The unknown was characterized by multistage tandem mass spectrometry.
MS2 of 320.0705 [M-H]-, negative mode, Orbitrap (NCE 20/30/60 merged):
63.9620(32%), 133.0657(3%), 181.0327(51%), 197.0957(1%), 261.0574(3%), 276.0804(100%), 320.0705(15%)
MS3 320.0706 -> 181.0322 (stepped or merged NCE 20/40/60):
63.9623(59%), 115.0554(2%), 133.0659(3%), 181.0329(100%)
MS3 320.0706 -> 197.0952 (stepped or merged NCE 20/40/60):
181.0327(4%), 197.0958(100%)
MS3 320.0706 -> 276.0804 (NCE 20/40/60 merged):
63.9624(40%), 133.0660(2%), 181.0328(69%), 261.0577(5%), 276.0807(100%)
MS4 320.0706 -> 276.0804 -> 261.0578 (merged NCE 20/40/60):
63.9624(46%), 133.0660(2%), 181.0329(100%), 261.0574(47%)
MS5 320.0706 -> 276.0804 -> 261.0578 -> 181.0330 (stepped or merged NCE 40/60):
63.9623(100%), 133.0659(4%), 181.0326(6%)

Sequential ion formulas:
C14H14N3O4S- -(C5H5N3O2)-> C9H9O2S-
C14H14N3O4S- -(CO2)-> C13H14N3O2S- -(CH3)-> C12H11N3O2S- -(C3H2N3)-> C9H9O2S-
Question: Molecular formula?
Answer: C14H15N3O4S
Question: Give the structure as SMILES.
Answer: Cn1ncc(NS(=O)(=O)c2ccc3c(c2)CCC3)c1C(=O)O
